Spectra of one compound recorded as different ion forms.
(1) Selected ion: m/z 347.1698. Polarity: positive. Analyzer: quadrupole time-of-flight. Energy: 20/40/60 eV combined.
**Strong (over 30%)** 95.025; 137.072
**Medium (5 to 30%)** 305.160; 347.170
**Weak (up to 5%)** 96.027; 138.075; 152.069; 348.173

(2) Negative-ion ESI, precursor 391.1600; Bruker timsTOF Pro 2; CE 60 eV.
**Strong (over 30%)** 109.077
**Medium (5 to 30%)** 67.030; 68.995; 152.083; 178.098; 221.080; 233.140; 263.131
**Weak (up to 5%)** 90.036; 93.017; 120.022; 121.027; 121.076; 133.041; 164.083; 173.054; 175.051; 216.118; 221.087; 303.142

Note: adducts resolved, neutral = 346.1625 from 347.1698 as [M+H]+; 346.1618 from 391.1600 as [M+HCOO]-.
formula: C15H21F3N4O2
fragments: from the [M+HCOO]- precursor, 233.140 C12H17N4O-, 152.083 C7H10N3O-, 109.077 C6H9N2-, 68.995 CF3-, 67.030 C3H3N2-
smiles: CC(=O)N1CC(NC(=O)c2cnn(C(C)C)c2)CCC1C(F)(F)F
